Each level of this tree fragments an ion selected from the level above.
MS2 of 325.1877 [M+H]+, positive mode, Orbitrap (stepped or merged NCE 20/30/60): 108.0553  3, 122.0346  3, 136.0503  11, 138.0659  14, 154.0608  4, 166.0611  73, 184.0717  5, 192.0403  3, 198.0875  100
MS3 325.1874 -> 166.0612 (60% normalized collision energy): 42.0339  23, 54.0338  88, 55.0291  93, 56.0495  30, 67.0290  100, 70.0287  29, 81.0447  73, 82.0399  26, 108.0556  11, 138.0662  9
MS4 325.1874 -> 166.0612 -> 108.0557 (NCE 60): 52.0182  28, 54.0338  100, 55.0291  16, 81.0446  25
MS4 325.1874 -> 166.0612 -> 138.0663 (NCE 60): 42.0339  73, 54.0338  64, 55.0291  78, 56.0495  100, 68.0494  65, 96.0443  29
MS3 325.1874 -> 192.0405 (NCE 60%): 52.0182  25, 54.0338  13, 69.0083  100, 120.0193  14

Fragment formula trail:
C15H25N4O4+ -(C8H17NO2)-> C7H8N3O2+ -(C2H2O2)-> C5H6N3+
C15H25N4O4+ -(C8H17NO2)-> C7H8N3O2+ -(CO)-> C6H8N3O+
C15H25N4O4+ -(C7H19NO)-> C8H6N3O3+
{"formula": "C15H24N4O4", "smiles": "COC(=O)c1c(NC(=O)NCCCC(C)C)nc2n1CCOC2"}
